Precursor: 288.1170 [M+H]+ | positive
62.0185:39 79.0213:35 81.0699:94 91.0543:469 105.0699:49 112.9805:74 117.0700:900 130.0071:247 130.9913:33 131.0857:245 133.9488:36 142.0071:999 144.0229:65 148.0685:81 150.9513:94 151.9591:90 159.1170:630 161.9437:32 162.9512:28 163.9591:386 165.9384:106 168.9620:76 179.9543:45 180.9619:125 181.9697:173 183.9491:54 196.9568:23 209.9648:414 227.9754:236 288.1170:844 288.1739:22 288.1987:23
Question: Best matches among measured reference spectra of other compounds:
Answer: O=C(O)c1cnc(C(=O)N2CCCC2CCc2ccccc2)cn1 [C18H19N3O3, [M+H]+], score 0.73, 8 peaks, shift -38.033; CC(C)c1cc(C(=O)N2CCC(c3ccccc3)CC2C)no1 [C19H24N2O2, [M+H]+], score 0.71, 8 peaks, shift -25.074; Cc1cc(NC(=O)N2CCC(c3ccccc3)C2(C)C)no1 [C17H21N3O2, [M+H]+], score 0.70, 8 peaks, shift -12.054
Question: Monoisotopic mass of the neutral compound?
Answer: 287.1092
Question: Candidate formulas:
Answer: C11H20ClF2NO3 (-0.9 ppm), C15H17N3OS (+1.7 ppm), C14H22ClNOS (-4.7 ppm); 14 CHNOPSFCl formulas within 5 ppm
Question: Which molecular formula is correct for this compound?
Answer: C15H17N3OS
Question: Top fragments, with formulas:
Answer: 159.1170 C12H15+, 142.0071 C4H4N3OS+, 131.0857 C10H11+, 130.0071 C3H4N3OS+, 117.0700 C9H9+, 112.9805 C3HN2OS+, 91.0543 C7H7+, 81.0699 C6H9+
Question: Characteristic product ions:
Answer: 91.0543 = benzyl/tropylium
Question: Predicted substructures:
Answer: amide, benzene ring, pyrrolidine
Question: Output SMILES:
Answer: O=C(c1cnsn1)N1CCCC1CCc1ccccc1
Question: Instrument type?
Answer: Orbitrap ID-X
Question: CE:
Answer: 20% (normalized)
